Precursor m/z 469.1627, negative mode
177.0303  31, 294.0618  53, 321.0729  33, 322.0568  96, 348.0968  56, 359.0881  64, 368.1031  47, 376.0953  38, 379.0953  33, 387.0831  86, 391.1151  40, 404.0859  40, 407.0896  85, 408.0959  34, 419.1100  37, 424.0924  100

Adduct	[M-H]-
Formula	C22H23FN6O5
Precursor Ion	C22H22FN6O5-
Smiles	COc1cc(Nc2ncc(F)c(Nc3ccc4c(n3)NC(=O)C(C)(C)O4)n2)cc(OC)c1OC
Instrument	Orbitrap ID-X
Collision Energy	60% (normalized)
